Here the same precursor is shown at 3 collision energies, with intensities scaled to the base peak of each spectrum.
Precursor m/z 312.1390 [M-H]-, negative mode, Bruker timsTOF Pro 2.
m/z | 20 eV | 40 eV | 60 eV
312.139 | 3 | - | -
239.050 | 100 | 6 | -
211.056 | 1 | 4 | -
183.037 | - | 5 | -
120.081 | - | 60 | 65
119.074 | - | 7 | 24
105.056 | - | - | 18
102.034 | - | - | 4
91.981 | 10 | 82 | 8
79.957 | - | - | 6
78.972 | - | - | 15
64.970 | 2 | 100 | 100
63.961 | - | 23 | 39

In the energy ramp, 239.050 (C10H11N2O3S-) starts as the base peak and 64.970 (HO2S-) ends as it.
- Key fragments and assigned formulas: 239.050 C10H11N2O3S-, 120.081 C8H10N-, 119.074 C8H9N-, 91.981 CH2NO2S-, 78.972 HNO2S-, 64.970 HO2S-, 63.961 O2S-
- Suggest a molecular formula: C14H23N3O3S
- Report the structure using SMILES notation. CCc1cccc(NC(=O)CNS(=O)(=O)N(C)C(C)C)c1
